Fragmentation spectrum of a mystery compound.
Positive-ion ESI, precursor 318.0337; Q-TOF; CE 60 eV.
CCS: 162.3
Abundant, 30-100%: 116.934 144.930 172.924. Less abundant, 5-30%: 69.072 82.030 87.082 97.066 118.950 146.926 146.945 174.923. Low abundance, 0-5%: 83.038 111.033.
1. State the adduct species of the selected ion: [M+H]+
2. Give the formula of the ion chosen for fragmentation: C12H17BrNO4+
3. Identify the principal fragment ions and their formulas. 172.924 C5H2BrO2+; 144.930 C4H2BrO+; 116.934 C3H2Br+
4. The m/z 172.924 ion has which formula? C5H2BrO2+
5. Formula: C12H16BrNO4
6. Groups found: ester; amide; methoxy; furan; aryl bromide
7. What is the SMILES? COC(=O)CCC(C)(C)NC(=O)c1coc(Br)c1
